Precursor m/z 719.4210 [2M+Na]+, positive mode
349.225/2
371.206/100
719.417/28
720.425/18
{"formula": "C18H28N4O3", "instrument": "Bruker timsTOF Pro 2", "collision_energy": "20 eV", "ccs": "239.6"}
